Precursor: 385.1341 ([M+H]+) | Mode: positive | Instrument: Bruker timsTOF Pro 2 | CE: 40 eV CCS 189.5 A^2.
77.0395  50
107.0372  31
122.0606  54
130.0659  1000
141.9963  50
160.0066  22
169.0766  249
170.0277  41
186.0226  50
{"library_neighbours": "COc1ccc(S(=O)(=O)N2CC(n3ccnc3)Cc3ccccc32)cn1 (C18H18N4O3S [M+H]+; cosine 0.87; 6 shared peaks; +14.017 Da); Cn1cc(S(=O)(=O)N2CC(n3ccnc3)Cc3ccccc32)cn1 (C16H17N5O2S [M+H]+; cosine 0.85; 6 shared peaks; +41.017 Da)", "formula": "C19H20N4O3S", "fragments": "169.0766 C11H9N2+, 141.9963 C5H4NO2S+, 130.0659 C9H8N+, 122.0606 C7H8NO+, 77.0395 C6H5+", "groups": "aniline nitrogen; sulfonamide; benzene ring; pyridine; imidazole", "smiles": "CCOc1ccc(S(=O)(=O)N2CC(n3ccnc3)Cc3ccccc32)cn1", "name": "1-[(6-ethoxypyridin-3-yl)sulfonyl]-3-(1H-imidazol-1-yl)-1,2,3,4-tetrahydroquinoline"}
